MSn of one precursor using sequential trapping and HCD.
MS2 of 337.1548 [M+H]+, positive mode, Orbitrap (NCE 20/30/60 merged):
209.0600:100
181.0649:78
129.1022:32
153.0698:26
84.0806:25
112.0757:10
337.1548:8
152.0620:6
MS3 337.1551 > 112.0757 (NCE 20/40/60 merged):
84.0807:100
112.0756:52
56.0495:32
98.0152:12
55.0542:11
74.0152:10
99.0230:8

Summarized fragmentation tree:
C20H21N2O3+ -(C14H11NO2)-> C6H10NO+
formula: C20H20N2O3
smiles: NC(=O)C1CCCN(C(=O)Cc2cc3c(ccc4ccccc43)o2)C1
